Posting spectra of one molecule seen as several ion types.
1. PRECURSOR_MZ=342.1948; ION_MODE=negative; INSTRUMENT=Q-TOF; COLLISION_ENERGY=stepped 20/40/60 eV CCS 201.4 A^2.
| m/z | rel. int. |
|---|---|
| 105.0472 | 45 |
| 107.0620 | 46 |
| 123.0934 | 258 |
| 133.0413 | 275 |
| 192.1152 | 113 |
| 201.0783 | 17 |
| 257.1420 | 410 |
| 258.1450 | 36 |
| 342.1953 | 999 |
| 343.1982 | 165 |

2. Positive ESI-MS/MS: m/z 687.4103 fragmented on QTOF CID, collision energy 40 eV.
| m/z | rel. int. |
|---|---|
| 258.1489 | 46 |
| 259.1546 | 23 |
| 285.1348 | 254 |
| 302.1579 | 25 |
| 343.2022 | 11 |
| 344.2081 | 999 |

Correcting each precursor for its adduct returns 343.2021 from 342.1948 as [M-H]-, 343.2015 from 687.4103 as [2M+H]+.
FORMULA	C18H25N5O2
FRAGMENTS	from the [M-H]- precursor, 257.1420 C14H17N4O-, 192.1152 C10H14N3O-, 133.0413 C7H5N2O-, 123.0934 C7H11N2-, 107.0620 C6H7N2-
NAME	1-(2-methylpropyl)-N-(4-{[(propan-2-yl)carbamoyl]amino}phenyl)-1H-pyrazole-4-carboxamide
SMILES	CC(C)Cn1cc(C(=O)Nc2ccc(NC(=O)NC(C)C)cc2)cn1
